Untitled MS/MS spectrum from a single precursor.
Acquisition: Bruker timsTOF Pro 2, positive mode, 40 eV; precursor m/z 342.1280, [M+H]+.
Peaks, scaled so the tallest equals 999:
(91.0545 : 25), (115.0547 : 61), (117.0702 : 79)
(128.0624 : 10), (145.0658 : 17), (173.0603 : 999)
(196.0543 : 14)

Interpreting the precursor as [M+H]+ gives M = 342.1280 - 1.0073, i.e. 341.1207 Da.
formula_candidates=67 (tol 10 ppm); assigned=C18H19N3O2S; error=+2.7 ppm; rdbe=11
Fragments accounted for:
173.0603 C11H9O2+, loss of C7H11N3S
117.0702 C9H9+, loss of C9H11N3O2S
115.0547 C9H7+, loss of C9H13N3O2S
Match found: C18H19N3O2S / Cc1c(C(=O)N2CCN(c3nccs3)CC2)oc2c(C)cccc12
